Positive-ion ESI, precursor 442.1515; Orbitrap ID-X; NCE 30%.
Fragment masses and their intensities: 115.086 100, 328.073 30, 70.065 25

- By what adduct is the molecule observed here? [M+H]+
- Which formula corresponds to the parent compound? C19H22F3N5O2S
- Which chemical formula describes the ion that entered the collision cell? C19H23F3N5O2S+
- Fingerprint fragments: 70.065 = pyrrolinium (proline/pyrrolidine immonium)
- Which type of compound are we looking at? Carboxylic acids and derivatives / Amino acids, peptides, and analogues
- Title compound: alpelisib
- SMILES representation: C1(C(N)=O)CCCN1C(=O)Nc1nc(C)c(-c2ccnc(C(C)(C)C(F)(F)F)c2)s1
